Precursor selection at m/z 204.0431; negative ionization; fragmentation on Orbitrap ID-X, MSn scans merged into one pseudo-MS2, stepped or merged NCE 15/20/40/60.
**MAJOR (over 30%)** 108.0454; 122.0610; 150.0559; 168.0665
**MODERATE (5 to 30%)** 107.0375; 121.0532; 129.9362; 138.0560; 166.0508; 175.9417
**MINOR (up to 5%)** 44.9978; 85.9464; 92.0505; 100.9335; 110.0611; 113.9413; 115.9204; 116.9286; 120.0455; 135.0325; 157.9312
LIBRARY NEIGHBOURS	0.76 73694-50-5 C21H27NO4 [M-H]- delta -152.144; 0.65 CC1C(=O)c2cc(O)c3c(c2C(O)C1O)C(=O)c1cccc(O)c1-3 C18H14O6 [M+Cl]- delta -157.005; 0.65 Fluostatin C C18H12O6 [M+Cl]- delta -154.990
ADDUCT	[M+Cl]-
FORMULA	C8H11NO3
FRAGMENTS	168.0665 C8H10NO3-; 150.0559 C8H8NO2-; 122.0610 C7H8NO-; 121.0532 C7H7NO-; 108.0454 C6H6NO-
NP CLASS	Alkaloids > Nicotinic acid alkaloids > Pyridine alkaloids
GROUPS	alcohol, pyridine
SMILES	Cc1ncc(CO)c(CO)c1O
NAME	pyridoxine
REPORTED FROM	Homo sapiens, Escherichia coli
